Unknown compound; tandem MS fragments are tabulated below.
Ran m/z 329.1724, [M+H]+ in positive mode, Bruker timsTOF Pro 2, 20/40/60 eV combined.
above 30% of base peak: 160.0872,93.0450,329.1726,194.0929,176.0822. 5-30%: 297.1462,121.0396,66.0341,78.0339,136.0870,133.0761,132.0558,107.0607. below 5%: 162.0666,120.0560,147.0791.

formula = C16H20N6O2
smiles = COC1CC(c2nc(C3CC3)n[nH]2)N(C(=O)c2cnc(C)cn2)C1
